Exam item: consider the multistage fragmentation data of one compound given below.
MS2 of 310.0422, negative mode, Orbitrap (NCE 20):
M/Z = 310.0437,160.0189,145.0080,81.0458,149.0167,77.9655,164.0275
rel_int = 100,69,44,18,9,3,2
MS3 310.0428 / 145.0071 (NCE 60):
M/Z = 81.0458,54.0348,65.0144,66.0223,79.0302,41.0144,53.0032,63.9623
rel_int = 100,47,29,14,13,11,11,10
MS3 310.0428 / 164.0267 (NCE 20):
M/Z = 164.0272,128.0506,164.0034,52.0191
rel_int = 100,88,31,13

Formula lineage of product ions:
C13H13ClN3O2S-, minus C9H8ClN gives C4H5N2O2S-
C13H13ClN3O2S-, minus C4H6N2O2S gives C9H7ClN-
What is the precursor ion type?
[M-H]-
Formula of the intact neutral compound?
C13H14ClN3O2S
Any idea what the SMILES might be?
Cn1cc(S(=O)(=O)NC2CCc3c(Cl)cccc32)cn1
